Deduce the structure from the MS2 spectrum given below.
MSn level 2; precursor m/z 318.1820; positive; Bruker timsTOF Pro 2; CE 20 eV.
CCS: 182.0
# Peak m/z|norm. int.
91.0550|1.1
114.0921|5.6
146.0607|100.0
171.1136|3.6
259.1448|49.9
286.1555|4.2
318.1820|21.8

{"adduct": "[M+H]+", "neutral_mass": "317.1739", "precursor_ion": "C17H24N3O3+", "fragments": "286.1555 C16H20N3O2+, 259.1448 C15H19N2O2+, 171.1136 C8H15N2O2+, 146.0607 C9H8NO+, 114.0921 C6H12NO+", "neutral_losses": "CH4O (methanol) to 286.1555", "formula": "C17H23N3O3", "rdbe": "8", "groups": "amide; methoxy; tertiary amine; nitrile; benzene ring; pyrrolidine", "smiles": "CNC(=O)C1(COC)CCCN1Cc1ccc(OC)c(C#N)c1", "name": "1-[(3-cyano-4-methoxyphenyl)methyl]-2-(methoxymethyl)-N-methylpyrrolidine-2-carboxamide"}
